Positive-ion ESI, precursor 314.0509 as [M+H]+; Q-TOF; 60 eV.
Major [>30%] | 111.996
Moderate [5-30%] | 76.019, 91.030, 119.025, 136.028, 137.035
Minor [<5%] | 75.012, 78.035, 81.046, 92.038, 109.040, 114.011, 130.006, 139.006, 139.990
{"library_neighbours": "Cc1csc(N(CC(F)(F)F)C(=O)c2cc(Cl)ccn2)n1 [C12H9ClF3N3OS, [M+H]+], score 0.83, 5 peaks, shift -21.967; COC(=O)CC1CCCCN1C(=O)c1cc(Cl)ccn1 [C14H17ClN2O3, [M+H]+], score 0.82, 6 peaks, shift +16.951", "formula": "C13H10ClF2N3O2", "fragments": "137.035 C6H5N2O2+", "smiles": "O=C(Nc1cccnc1OCC(F)F)c1ccc(Cl)cn1"}
